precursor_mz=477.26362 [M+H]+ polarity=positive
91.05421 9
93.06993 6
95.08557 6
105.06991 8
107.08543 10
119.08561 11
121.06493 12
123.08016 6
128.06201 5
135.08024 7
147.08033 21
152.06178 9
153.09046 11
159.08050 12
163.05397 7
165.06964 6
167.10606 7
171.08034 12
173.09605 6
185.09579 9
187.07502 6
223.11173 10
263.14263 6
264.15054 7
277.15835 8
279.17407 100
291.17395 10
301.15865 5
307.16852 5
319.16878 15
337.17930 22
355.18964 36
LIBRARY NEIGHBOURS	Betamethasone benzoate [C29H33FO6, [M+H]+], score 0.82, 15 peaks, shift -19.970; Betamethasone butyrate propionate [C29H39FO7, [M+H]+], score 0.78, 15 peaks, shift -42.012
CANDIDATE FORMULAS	C27H37FO6 (-2.3 ppm), C31H32N4O (-2.7 ppm), C20H43ClFN2O5P (-3.9 ppm); 81 CHNOPSFCl formulas within 5 ppm
FORMULA	C27H37FO6
FRAGMENTS	355.18964 C22H27O4+, 337.17930 C22H25O3+, 147.08033 C10H11O+
SMILES	C1=C2CCC3C4CC(C)C(OC(=O)CCCC)(C(=O)CO)C4(C)CC(O)C3(F)C2(C)C=CC1=O
NAME	Betamethasone valerate
INSTRUMENT	Orbitrap ID-X, MSn scans merged into one pseudo-MS2
COLLISION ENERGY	stepped or merged NCE 15/20/40/60
